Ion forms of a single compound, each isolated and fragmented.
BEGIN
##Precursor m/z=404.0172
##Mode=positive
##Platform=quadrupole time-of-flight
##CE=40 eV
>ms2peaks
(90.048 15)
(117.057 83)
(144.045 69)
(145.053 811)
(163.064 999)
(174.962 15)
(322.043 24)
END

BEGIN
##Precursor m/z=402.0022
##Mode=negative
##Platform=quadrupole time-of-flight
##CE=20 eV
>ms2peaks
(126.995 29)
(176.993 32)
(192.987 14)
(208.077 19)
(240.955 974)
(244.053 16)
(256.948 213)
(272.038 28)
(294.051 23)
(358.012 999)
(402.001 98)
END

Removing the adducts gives 403.0099 from 404.0172 as [M+H]+, 403.0095 from 402.0022 as [M-H]-.
FORMULA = C16H12ClF2NO5S
FRAGMENTS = from the [M+H]+ precursor, 145.053 C9H7NO+, 117.057 C8H7N+
SMILES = O=C(O)c1cccc2c1N(S(=O)(=O)c1ccc(OC(F)F)c(Cl)c1)CC2
NAME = 1-[3-chloro-4-(difluoromethoxy)benzenesulfonyl]-2,3-dihydro-1H-indole-7-carboxylic acid
